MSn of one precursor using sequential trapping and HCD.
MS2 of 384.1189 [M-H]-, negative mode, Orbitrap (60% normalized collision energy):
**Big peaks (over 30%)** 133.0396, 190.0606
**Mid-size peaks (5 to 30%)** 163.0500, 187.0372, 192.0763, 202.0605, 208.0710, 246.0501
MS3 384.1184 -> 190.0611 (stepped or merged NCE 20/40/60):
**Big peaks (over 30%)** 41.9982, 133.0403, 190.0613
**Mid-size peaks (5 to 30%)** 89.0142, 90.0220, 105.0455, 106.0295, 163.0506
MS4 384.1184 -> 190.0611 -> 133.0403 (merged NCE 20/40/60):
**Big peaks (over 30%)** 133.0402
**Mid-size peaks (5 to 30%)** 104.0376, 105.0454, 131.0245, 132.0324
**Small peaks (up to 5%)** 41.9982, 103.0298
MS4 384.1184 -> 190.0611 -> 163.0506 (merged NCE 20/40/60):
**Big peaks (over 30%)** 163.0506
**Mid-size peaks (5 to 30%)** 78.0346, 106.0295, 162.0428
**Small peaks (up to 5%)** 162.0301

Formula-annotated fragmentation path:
C19H18N3O6- -(C10H10O4)-> C9H8N3O2- -(C2H3NO)-> C7H5N2O-
C19H18N3O6- -(C10H10O4)-> C9H8N3O2- -(CHN)-> C8H7N2O2-
- Elemental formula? C19H19N3O6
- SMILES: COc1cccc(C2C3=C(COC3=O)Nc3c2c(=O)n(C)c(=O)n3C)c1OC
